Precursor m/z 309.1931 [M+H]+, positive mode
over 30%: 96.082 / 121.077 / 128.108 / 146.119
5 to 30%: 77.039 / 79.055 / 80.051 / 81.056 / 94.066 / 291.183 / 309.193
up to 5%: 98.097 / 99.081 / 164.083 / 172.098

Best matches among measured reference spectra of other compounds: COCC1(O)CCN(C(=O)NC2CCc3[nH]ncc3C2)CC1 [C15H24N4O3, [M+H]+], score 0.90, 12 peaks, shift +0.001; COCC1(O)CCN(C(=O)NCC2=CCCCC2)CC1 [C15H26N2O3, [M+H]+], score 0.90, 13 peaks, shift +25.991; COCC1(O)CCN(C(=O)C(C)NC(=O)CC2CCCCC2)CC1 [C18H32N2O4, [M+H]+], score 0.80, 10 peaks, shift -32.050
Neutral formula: C15H24N4O3
Exercise: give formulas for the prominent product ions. 146.119 C7H16NO2+, 128.108 C7H14NO+, 96.082 C6H10N+
Which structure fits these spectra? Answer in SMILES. COCC1(O)CCN(C(=O)NC2CCc3cn[nH]c3C2)CC1
Name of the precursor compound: 4-hydroxy-4-(methoxymethyl)-N-(4,5,6,7-tetrahydro-1H-indazol-6-yl)piperidine-1-carboxamide
MS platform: Bruker timsTOF Pro 2
CE: 20/40/60 eV combined
Collision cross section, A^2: 176.3
